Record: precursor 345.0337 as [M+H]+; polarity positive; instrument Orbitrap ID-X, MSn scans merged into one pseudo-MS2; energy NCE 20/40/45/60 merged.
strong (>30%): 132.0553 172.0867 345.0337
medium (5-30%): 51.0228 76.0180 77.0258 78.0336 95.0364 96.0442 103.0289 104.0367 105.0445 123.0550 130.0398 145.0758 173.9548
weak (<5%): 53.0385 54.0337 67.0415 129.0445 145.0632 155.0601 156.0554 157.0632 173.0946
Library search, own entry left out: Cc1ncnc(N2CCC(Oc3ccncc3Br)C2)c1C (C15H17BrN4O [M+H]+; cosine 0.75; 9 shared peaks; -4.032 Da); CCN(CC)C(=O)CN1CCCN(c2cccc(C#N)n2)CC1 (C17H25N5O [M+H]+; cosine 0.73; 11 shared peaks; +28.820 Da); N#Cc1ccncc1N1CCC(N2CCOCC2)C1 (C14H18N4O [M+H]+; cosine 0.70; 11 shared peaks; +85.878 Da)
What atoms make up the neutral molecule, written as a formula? C15H13BrN4O
Label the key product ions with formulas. 172.0867 C10H10N3+; 132.0553 C7H6N3+; 130.0398 C7H4N3+; 105.0445 C6H5N2+; 103.0289 C6H3N2+
Functional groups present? nitrile, pyridine, pyrrolidine, aryl bromide
Enter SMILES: N#Cc1cc(N2CCC(Oc3ccncc3Br)C2)ccn1
